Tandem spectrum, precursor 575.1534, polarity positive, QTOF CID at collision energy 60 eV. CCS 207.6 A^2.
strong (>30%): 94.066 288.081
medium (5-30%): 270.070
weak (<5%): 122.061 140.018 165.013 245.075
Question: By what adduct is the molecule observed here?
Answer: [2M+H]+
Question: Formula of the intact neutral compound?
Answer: C14H13N3O2S
Question: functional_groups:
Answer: pyridine, thiophene, pyrimidine
Question: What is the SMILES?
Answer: Cc1csc2c(=O)n(Cc3ccn(C)c(=O)c3)cnc12
Question: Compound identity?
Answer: 1-methyl-4-({7-methyl-4-oxo-3H,4H-thieno[3,2-d]pyrimidin-3-yl}methyl)-1,2-dihydropyridin-2-one
